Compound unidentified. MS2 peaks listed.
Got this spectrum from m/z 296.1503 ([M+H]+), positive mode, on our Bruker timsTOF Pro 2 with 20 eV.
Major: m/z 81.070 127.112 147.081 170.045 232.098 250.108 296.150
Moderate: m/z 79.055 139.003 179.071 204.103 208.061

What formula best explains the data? C15H21NO5. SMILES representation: CCOC1CC(N(C)C(=O)c2ccc(C(=O)O)o2)C1(C)C.
